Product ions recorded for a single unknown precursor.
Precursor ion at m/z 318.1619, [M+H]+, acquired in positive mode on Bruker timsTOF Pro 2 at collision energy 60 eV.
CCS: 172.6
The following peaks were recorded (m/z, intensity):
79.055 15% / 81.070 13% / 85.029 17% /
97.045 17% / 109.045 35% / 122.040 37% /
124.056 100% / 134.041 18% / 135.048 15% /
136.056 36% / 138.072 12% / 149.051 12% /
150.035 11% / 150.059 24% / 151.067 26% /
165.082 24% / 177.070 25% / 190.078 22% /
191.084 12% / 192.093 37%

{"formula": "C17H20FN3O2", "smiles": "Cn1cnc(-c2ccc(F)cc2)c1NC(=O)CCC1CCCO1"}
